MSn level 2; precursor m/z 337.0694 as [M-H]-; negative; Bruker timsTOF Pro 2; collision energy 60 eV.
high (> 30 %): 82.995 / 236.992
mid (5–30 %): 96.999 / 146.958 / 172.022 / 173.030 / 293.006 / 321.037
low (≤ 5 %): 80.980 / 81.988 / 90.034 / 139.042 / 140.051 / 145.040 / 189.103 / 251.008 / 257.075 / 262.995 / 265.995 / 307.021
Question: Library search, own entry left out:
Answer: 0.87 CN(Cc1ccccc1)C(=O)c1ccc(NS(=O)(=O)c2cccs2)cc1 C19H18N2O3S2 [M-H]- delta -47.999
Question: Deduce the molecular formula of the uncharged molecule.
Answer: C15H18N2O3S2
Question: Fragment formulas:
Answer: 321.037 C14H13N2O3S2-; 293.006 C12H9N2O3S2-; 262.995 C11H7N2O2S2-; 236.992 C10H7NO2S2-; 189.103 C11H13N2O-; 146.958 C4H3O2S2-; 140.051 C10H6N-; 82.995 C4H3S-
Question: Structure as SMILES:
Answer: CCN(CC)C(=O)c1ccc(NS(=O)(=O)c2cccs2)cc1
Question: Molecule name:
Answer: N,N-diethyl-4-(thiophene-2-sulfonamido)benzamide
